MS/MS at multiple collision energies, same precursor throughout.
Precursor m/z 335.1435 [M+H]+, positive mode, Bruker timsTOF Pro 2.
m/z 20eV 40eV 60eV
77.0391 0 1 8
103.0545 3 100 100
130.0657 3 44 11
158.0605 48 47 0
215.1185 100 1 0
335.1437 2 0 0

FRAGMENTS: 215.1185 C13H15N2O+; 158.0605 C10H8NO+; 130.0657 C9H8N+
FORMULA: C17H22N2O3S
SMILES: C=CCN(Cc1coc(-c2ccccc2)n1)S(=O)(=O)C(C)(C)C
NAME: 2-methyl-N-[(2-phenyl-1,3-oxazol-4-yl)methyl]-N-(prop-2-en-1-yl)propane-2-sulfonamide
